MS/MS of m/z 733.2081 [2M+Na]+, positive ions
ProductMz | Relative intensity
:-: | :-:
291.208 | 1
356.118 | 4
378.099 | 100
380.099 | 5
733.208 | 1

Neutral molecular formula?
C16H21NO6S
MS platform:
Bruker timsTOF Pro 2
CE:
20 eV
CCS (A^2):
264.3
